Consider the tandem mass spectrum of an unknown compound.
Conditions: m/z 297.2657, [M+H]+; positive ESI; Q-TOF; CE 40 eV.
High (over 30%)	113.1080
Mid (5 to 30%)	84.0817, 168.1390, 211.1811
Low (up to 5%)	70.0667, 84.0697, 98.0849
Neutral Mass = 296.2576
Formula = C16H32N4O
Groups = amide; secondary amine; tertiary amine; piperazine
Smiles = CCC(CC)C(=O)N1CCN(CCN2CCNCC2)CC1
